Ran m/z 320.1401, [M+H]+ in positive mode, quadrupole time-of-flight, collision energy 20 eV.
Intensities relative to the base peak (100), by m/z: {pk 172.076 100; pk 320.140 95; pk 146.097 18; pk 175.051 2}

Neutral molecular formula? C19H17N3O2
Structure, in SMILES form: CCn1cc(C(=O)Nc2ccc3oc(C)nc3c2)c2ccccc21
